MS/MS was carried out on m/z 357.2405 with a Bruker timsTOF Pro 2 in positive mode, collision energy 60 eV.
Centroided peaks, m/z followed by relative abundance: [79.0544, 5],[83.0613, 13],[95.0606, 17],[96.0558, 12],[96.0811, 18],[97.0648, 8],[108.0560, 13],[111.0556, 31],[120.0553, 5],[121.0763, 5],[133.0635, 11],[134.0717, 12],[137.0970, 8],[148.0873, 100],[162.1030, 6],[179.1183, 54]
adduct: [M+H]+
formula: C19H28N6O
smiles: C1CN(CC2CCCOC2c2nccn2C)CCC1Nc1cccnn1
